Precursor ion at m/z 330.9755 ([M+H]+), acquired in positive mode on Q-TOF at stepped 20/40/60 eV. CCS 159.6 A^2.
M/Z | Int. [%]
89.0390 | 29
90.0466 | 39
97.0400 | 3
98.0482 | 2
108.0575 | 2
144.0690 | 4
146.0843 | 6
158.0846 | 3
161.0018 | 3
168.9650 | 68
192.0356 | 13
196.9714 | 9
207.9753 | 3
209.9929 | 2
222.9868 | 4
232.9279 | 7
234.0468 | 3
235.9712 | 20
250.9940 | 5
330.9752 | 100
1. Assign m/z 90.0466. C7H6+
2. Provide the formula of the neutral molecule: C11H11BrN2O3S
3. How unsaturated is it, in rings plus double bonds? 7
4. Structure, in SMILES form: Cc1ccc(Br)c(S(=O)(=O)Nc2cc(C)on2)c1
